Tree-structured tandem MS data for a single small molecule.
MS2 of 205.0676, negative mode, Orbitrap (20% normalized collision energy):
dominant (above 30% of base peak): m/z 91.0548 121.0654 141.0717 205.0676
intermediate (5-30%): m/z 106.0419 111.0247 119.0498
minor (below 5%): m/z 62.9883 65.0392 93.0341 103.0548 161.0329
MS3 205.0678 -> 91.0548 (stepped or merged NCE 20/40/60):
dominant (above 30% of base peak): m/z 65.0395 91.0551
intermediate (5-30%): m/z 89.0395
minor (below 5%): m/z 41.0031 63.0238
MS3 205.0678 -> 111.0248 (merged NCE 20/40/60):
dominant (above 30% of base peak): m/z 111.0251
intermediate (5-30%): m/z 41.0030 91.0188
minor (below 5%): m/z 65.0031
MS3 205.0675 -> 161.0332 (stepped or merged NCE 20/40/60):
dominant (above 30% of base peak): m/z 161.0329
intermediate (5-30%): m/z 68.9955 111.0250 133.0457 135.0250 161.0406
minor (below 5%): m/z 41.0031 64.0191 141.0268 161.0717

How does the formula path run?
C9H11F2O3- -(C2H4F2O3)-> C7H7-
C9H11F2O3- -(C3H7FO2)-> C6H4FO-
1. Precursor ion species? [M-H]-
2. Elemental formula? C9H12F2O3
3. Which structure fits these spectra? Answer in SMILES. O=C(O)C1(C2CCOCC2)CC1(F)F
